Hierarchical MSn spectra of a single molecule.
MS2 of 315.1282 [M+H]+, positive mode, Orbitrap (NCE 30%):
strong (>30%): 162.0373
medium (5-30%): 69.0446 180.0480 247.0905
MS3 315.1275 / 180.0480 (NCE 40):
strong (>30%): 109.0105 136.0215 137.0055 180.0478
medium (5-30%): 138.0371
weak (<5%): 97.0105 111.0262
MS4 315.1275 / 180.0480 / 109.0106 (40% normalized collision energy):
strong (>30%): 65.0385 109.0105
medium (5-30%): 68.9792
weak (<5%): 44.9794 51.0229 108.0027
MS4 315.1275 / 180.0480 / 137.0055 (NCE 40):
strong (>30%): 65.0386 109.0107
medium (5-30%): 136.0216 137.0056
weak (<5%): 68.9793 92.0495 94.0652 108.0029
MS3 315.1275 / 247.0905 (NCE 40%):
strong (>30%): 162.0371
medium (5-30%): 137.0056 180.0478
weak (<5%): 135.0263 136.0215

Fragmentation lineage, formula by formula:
C16H19N4OS+, minus C7H9N3 gives C9H10NOS+, minus C3H5NO gives C6H5S+
C16H19N4OS+, minus C7H9N3 gives C9H10NOS+, minus C2H5N gives C7H5OS+
C16H19N4OS+, minus C3H4N2 gives C13H15N2OS+
Q: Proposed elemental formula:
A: C16H18N4OS
Q: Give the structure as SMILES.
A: O=C(CC(c1ccsc1)n1cccc1)NCCn1ccnc1
Q: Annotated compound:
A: EiM08-39310
